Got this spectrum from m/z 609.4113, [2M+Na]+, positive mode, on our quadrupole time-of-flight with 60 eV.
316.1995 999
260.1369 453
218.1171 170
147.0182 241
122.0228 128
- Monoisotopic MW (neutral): 293.2103
- Elemental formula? C16H27N3O2
- Top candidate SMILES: CC1CCCCC1NC(=O)CCc1nc(C(C)(C)C)no1
